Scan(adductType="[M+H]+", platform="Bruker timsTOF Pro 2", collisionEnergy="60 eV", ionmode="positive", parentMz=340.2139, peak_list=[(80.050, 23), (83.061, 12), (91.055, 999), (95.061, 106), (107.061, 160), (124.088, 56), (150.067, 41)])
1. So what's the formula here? C19H25N5O
2. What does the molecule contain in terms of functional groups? tertiary amine; urea; benzene ring; piperidine; pyrimidine
3. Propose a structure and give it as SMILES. Cc1nccc(CNC(=O)NC2CCN(Cc3ccccc3)CC2)n1
